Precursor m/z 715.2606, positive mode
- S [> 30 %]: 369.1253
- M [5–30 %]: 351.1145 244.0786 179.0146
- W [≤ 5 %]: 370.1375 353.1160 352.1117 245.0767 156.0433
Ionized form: [2M+Na]+. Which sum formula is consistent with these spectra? C18H22N2O3S. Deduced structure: CCc1ccc(C(=O)N(CC)CC(=O)Nc2ccc(OC)cc2)s1. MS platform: Bruker timsTOF Pro 2. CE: 60 eV. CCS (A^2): 270.3.
